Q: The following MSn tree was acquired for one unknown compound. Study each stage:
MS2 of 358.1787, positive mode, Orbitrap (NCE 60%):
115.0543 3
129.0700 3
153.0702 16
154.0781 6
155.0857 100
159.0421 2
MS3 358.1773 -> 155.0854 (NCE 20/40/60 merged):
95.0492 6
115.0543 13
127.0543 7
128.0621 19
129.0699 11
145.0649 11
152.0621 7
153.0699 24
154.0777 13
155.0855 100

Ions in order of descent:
C22H23F3N+ -(C10H12F3N)-> C12H11+
1. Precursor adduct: [M+H]+
2. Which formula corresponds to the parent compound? C22H22F3N
3. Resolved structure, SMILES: CC(NCCCc1cccc(C(F)(F)F)c1)c1cccc2ccccc12
4. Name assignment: Cinacalcet
